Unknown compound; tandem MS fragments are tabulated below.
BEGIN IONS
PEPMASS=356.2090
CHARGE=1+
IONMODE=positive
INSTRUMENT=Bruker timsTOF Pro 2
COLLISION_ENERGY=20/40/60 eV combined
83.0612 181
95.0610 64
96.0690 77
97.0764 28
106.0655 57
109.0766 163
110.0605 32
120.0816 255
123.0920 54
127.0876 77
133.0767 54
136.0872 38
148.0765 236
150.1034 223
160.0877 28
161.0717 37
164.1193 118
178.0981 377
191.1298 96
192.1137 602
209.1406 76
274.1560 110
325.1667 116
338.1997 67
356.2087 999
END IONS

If [M+H]+ is correct, the neutral compound is 356.2090 - 1.0073 = 355.2017 Da.
Even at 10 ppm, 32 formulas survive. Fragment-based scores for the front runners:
C16H26FN5O3 -0.7 ppm, 97%
C17H30N3O3P -2.1 ppm, 90%
C19H25N5O2 +2.5 ppm, 100%
C14H26ClN9 +4.9 ppm, 94%
C16H29N5O2S -7.0 ppm, 91%
Looks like C19H25N5O2 is the answer: fragments fit, +2.5 ppm, RDBE 10.
Explained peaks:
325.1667 C18H21N4O2+, loss of methylamine (CH5N)
192.1137 C10H14N3O+, loss of C9H12N2O
178.0981 C9H12N3O+, loss of C10H14N2O
164.1193 C9H14N3+, loss of C10H12N2O2
150.1034 C8H12N3+, loss of C11H14N2O2
148.0765 C9H10NO+, loss of C10H16N4O
120.0816 C8H10N+, loss of C11H16N4O2
109.0766 C6H9N2+, loss of C13H17N3O2
83.0612 C4H7N2+, loss of C15H19N3O2
Structural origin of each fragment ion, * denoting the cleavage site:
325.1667 *C(=O)CCC(NC(=O)CCc1cncc(C)c1)C(*)c1nccn1C
192.1137 *C1CCC(=O)N(C)C1c1nccn1C
148.0765 *C(=O)CCc1cncc(C)c1
120.0816 *CCc1cncc(C)c1
The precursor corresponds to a C19H25N5O2 species with structure n1ccn(C)c1C1C(NC(=O)CCc2cncc(C)c2)CCC(=O)N1C.
